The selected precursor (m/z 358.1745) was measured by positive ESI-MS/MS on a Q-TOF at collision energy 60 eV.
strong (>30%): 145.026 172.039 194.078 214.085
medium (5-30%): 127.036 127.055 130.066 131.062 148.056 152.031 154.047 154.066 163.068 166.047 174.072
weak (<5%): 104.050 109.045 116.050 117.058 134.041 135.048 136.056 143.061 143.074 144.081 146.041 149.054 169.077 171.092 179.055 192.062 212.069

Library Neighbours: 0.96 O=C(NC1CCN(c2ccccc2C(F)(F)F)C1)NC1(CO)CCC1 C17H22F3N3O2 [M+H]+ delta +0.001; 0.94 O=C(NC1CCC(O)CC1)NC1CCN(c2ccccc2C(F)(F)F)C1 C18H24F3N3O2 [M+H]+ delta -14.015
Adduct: [M+H]+
Formula: C17H22F3N3O2
Rdbe: 7
Groups: aniline nitrogen; urea; benzene ring; pyrrolidine; trifluoromethyl
Smiles: O=C(NC1CCOCC1)NC1CCN(c2ccccc2C(F)(F)F)C1
